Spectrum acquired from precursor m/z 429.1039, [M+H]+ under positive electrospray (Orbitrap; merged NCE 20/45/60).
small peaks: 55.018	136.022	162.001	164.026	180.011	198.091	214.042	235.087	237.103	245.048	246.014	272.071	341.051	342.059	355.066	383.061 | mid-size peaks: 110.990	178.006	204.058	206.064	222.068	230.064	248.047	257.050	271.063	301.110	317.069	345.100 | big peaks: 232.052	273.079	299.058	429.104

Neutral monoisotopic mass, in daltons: 428.0961
Suggest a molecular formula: C22H21ClN2O3S
Write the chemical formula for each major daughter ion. 299.058 C16H12ClN2O2+; 273.079 C15H14ClN2O+; 232.052 C13H11ClNO+
What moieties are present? ester; ketone; aniline nitrogen; benzene ring; thiophene; aryl chloride
Please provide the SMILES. CCOC(=O)C1=C(N)N(c2ccc(Cl)cc2)C2=C(C(=O)CCC2)C1c1cccs1
Common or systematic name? ethyl 2-amino-1-(4-chlorophenyl)-5-oxo-4-(2-thienyl)-1,4,5,6,7,8-hexahydro-3-quinolinecarboxylate
